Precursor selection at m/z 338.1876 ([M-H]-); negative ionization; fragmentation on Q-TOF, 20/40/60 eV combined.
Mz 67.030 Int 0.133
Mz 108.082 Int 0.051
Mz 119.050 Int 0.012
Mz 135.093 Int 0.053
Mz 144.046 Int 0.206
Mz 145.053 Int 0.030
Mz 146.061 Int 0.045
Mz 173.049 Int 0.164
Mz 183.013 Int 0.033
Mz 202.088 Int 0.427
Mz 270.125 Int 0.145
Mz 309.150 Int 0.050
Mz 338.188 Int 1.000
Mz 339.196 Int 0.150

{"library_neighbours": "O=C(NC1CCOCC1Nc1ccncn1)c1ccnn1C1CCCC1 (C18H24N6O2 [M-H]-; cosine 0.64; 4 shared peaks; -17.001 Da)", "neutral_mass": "339.1947", "candidate_formulas": "C20H25N3O2 (+0.6 ppm), C15H26ClN7 (+3.1 ppm), C13H30N3O5P (+7.6 ppm); 28 CHNOPSFCl formulas within 10 ppm", "formula": "C20H25N3O2", "name": "1-cyclopentyl-N-[(1R,2S)-2-(4-ethoxyphenyl)cyclopropyl]-1H-pyrazole-5-carboxamide", "smiles": "CCOc1ccc(C2CC2NC(=O)c2ccnn2C2CCCC2)cc1"}
